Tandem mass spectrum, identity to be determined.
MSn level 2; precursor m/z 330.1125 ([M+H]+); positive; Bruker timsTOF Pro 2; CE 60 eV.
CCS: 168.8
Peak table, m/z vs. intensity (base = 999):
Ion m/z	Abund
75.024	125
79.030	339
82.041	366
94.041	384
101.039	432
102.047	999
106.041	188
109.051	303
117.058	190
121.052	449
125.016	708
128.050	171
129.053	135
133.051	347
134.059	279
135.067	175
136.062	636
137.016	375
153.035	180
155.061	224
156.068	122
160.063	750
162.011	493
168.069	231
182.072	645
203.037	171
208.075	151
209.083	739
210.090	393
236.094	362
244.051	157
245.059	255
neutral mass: 329.1043
precursor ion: C16H17ClN5O+
diagnostic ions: 125.016 = chlorobenzyl
formula: C16H16ClN5O
smiles: c1(C2CN(c3nccn4cnnc34)C(C)CO2)cccc(Cl)c1
